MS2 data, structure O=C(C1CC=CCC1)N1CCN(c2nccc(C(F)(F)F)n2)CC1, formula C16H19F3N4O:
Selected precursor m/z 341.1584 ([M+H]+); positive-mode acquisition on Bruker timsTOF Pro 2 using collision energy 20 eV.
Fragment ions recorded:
mz,intensity,formula
81.0711,19,C6H9+
109.0656,7,C7H9O+
190.0592,2,C7H7F3N3+
233.1015,100,C9H12F3N4+
341.1589,92,C16H20F3N4O+
